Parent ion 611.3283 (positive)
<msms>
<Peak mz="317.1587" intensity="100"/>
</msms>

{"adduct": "[2M+Na]+", "neutral_mass": "294.1692", "formula": "C14H22N4O3", "fragments": "317.1587 C14H22N4NaO3+", "instrument": "Bruker timsTOF Pro 2", "collision_energy": "40 eV", "ccs": "242.8"}
